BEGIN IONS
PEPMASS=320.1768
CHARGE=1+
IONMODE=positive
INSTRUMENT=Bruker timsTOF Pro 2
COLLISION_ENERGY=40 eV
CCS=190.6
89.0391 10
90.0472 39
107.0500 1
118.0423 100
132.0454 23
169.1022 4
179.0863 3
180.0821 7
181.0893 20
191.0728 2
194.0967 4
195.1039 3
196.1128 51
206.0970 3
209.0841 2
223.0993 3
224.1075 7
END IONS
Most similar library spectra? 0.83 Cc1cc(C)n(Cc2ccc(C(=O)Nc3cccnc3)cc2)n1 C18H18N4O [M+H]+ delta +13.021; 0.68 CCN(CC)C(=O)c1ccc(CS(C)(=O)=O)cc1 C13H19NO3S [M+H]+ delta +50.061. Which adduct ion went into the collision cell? [M+H]+. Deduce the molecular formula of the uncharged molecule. C20H21N3O. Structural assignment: Cc1cccc(NC(=O)c2ccc(Cn3nc(C)cc3C)cc2)c1.
